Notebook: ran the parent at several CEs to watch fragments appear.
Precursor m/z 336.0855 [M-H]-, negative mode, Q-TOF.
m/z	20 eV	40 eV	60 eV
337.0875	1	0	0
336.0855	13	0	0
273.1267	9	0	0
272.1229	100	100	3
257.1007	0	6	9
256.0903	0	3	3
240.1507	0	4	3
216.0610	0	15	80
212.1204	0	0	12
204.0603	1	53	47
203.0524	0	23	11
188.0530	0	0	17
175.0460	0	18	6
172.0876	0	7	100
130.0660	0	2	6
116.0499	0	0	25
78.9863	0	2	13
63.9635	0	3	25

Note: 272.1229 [C15H18N3S-] is the top peak at low CE, replaced by 172.0876 [C10H10N3-] once the energy is high.
formula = C15H19N3O2S2
smiles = CCc1ccc(-c2nnc(SCC3(C)CS(=O)(=O)C3)[nH]2)cc1
